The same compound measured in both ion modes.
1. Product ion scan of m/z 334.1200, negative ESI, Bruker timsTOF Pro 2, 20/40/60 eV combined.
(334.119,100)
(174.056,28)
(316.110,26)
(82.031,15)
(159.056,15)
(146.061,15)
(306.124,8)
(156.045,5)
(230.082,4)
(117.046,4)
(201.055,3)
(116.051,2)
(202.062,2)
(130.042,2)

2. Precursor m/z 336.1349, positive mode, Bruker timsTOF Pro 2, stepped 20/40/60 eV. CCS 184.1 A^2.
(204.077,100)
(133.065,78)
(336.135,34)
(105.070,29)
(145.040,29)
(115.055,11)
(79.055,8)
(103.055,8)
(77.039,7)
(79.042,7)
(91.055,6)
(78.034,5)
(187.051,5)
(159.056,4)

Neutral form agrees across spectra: 335.1273 from 334.1200 as [M-H]-, 335.1276 from 336.1349 as [M+H]+.
Formula: C19H17N3O3
Fragments: from the [M-H]- precursor, 316.110 C19H14N3O2-, 174.056 C10H8NO2-, 159.056 C9H7N2O-, 146.061 C9H8NO-, 82.031 C4H4NO-
Smiles: Cc1onc(-c2cccnc2)c1C(=O)NC1c2ccccc2CC1O
Name: N-[(1S,2R)-2-hydroxy-2,3-dihydro-1H-inden-1-yl]-5-methyl-3-(pyridin-3-yl)-1,2-oxazole-4-carboxamide
